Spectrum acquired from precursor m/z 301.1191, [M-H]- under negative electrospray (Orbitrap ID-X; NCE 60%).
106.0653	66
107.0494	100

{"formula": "C16H18N2O4", "groups": "amide, benzene ring, furan", "smiles": "Cc1ccc(OCC(=O)NCCNC(=O)c2ccco2)cc1"}
